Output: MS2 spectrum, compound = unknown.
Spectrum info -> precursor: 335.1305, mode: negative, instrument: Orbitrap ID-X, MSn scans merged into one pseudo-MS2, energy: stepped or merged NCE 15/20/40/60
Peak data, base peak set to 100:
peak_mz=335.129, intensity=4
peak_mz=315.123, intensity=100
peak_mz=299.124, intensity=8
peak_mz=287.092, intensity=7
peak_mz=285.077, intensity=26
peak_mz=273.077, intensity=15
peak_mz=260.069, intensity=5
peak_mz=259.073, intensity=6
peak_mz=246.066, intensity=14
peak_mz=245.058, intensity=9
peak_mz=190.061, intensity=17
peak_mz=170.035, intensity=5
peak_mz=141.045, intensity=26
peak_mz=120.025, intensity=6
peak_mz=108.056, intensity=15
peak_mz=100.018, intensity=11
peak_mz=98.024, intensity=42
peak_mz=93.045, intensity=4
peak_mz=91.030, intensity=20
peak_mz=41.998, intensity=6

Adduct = [M-H]-
Neutral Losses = FH (hydrogen fluoride) to 315.123
Formula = C19H17FN4O
Groups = amide; aniline nitrogen; nitrile; benzene ring; pyrrolidine; aryl fluoride
Smiles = N#Cc1ccc(C(=O)NN=Cc2ccc(N3CCCC3)cc2)c(F)c1
